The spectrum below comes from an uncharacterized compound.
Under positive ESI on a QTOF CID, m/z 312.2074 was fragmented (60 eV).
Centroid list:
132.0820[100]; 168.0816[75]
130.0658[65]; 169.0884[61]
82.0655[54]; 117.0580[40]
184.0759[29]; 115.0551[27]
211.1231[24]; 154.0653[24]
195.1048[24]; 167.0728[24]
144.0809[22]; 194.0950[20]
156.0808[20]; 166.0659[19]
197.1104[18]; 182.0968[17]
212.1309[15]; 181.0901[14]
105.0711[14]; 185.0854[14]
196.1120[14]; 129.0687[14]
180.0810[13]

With [M+H]+ as the ion type, we get M = 312.2074 - 1.0073 = 311.2001.
How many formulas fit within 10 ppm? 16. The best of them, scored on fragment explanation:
C19H25N3O +1.2 ppm, 98%
C9H23F2N9O +2.4 ppm, 61%
C12H22FN9 +6.1 ppm, 78%
m/z 185.0854 fits C19H25N3O (as C12H11NO+) and rules out C12H22FN9.
Formula C19H25N3O matches the most product ion signal (+1.2 ppm, 9 rings plus double bonds).
Main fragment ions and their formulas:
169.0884 C12H11N+, loss of C7H15N2O
168.0816 C12H10N+, loss of C7H16N2O
132.0820 C9H10N+, loss of C10H16N2O
130.0658 C9H8N+, loss of C10H18N2O
82.0655 C5H8N+, loss of C14H18N2O
Substructures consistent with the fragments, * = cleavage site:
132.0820 *Cc1cccc2c1CCN2*
130.0658 *Cc1cccc2c1CCN2*
82.0655 *C12CC1CCN2
So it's O=C(N1CCc2c(CN3CCCC3)cccc21)C12CC1CCN2, which fits C19H25N3O.
